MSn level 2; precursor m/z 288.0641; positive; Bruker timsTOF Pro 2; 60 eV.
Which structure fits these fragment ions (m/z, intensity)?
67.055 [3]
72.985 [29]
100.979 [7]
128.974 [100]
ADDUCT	[M+H]+
FORMULA	C12H14ClNO5
SMILES	O=C(O)CN(C(=O)c1ccc(Cl)o1)C1CCOCC1
